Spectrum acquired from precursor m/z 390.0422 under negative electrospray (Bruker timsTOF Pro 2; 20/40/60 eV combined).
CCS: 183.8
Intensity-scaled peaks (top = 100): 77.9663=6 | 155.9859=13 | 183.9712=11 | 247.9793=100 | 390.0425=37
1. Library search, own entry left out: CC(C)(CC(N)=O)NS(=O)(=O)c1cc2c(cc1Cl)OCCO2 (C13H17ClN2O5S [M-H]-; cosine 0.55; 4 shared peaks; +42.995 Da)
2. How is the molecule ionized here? [M-H]-
3. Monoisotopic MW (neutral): 391.0493
4. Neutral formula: C15H18ClNO7S
5. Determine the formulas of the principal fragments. 247.9793 C8H7ClNO4S-; 183.9712 C6H2NO4S-; 77.9663 NO2S-
6. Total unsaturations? 7
7. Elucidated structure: O=C(O)C1(CNS(=O)(=O)c2cc3c(cc2Cl)OCCO3)CCOCC1
8. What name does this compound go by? 4-[(7-chloro-2,3-dihydro-1,4-benzodioxine-6-sulfonamido)methyl]oxane-4-carboxylic acid
